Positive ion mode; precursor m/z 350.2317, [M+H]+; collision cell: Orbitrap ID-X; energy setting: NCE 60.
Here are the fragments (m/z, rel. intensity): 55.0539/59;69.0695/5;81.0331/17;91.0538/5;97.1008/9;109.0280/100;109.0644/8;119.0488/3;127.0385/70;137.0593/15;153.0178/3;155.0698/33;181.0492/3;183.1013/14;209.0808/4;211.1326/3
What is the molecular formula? C20H31NO4. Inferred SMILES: CCOc1cc(C(=O)NC2CCCCC2C)cc(OCC)c1OCC.
